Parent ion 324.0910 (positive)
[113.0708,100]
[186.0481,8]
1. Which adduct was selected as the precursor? [M+H]+
2. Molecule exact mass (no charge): 323.0837
3. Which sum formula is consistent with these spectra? C15H15ClFN3O2
4. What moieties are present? urea; benzene ring; aryl fluoride; aryl chloride
5. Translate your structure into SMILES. Cc1cc(CNC(=O)NC2CC2c2ccc(Cl)c(F)c2)no1
6. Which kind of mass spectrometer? Orbitrap ID-X
7. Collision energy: 15% (normalized)
